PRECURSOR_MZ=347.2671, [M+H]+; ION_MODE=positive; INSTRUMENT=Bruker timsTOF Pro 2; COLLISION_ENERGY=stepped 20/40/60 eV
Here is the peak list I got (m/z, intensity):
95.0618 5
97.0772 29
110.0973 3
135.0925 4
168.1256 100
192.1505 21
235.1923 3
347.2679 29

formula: C17H30N8
fragments: 192.1505 C11H18N3+; 168.1256 C7H14N5+; 97.0772 C5H9N2+
smiles: CCCn1nnnc1CN(C)CC1CCCN(C)C1c1cnn(C)c1
